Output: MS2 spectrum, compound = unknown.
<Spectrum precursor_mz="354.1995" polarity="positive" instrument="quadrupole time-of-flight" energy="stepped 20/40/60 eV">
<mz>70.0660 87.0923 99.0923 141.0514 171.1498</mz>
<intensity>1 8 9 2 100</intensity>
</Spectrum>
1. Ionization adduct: [M+H]+
2. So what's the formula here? C18H25F2N3O2
3. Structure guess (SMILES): O=C(NCCc1c(F)cccc1F)N1CCN(C2CCOCC2)CC1
